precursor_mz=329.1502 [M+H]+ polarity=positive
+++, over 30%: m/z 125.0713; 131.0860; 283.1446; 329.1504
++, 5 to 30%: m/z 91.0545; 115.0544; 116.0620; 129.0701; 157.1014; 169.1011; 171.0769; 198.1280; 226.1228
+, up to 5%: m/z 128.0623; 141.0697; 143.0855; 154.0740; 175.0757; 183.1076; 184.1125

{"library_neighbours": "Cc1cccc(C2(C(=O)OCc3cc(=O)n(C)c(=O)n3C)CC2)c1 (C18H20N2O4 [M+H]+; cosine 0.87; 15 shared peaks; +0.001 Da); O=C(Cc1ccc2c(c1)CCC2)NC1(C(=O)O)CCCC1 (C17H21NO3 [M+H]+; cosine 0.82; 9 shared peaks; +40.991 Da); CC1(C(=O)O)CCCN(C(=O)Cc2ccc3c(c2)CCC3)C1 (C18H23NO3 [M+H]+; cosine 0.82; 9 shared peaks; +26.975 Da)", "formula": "C18H20N2O4", "fragments": "283.1446 C17H19N2O2+; 171.0769 C7H11N2O3+; 131.0860 C10H11+; 129.0701 C10H9+; 125.0713 C6H9N2O+; 116.0620 C9H8+; 115.0544 C9H7+; 91.0545 C7H7+", "diagnostic_ions": "91.0545 = benzyl/tropylium", "groups": "ester, benzene ring, pyrimidine", "smiles": "Cn1c(COC(=O)Cc2ccc3c(c2)CCC3)cc(=O)n(C)c1=O", "instrument": "Bruker timsTOF Pro 2", "collision_energy": "20/40/60 eV combined", "ccs": "172.1"}
